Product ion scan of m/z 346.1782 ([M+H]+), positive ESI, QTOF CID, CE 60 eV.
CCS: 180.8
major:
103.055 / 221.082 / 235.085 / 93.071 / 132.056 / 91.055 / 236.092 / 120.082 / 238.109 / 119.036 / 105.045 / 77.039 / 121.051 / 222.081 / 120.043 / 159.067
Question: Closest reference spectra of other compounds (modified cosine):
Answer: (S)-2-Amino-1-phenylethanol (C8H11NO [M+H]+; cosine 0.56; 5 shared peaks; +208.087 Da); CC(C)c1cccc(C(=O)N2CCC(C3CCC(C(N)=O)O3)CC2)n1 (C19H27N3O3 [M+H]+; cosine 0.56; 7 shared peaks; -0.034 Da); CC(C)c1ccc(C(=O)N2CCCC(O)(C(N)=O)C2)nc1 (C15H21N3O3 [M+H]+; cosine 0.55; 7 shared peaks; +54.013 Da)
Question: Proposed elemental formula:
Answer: C19H19N7
Question: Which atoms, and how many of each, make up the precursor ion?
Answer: C19H20N7+
Question: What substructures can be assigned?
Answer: benzene ring, imidazole, pyrimidine
Question: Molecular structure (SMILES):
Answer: c1ccc(Cn2ccnc2)c(CNc2ncnc3c2ncn3C2CC2)c1
